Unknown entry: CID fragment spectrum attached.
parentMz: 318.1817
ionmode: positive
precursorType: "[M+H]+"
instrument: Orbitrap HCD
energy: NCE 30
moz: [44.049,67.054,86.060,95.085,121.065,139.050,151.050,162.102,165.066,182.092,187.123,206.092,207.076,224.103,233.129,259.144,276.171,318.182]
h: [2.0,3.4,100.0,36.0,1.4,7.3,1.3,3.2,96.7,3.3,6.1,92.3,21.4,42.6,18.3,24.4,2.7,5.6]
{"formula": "C17H23N3O3", "smiles": "CC(=O)N1CCN(c2cccc(C(=O)O)n2)CC12CCCCC2"}
